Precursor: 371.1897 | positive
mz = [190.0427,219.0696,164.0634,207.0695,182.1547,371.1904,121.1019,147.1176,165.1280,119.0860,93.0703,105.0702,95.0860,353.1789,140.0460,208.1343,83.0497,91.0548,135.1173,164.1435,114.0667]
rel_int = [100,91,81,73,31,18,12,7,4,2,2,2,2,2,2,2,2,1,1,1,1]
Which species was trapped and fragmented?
[M+H]+
Formulas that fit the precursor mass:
C17H24F2N4O3 (+2.1 ppm), C10H21F3N10O2 (+6.3 ppm), C15H32FN2O3PS (-8.4 ppm), C15H23F5N4O (+8.7 ppm); 63 CHNOPSFCl formulas within 10 ppm
Identify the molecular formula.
C17H24F2N4O3
Any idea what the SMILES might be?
Cn1nc(NC(=O)N2CC3(CCC3)C2C2CCOCC2)cc1OC(F)F
MS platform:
Bruker timsTOF Pro 2
Collision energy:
20 eV
CCS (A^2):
185.6
